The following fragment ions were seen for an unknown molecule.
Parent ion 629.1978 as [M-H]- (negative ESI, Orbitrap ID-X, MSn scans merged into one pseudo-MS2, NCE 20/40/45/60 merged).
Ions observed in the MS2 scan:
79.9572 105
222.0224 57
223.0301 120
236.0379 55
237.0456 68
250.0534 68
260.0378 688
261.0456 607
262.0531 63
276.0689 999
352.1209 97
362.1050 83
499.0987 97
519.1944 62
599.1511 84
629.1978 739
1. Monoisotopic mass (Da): 630.2070
2. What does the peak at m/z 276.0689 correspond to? C14H14NO3S-
3. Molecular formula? C31H38N2O8S2
4. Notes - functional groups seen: carboxylic acid, aniline nitrogen, sulfonic acid, benzene ring
5. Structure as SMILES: CCN1C(=CC=CC2=[N+](CCCCCC(=O)O)c3ccc(S(=O)(=O)O)cc3C2(C)C)C(C)(C)c2cc(S(=O)(=O)[O-])ccc21
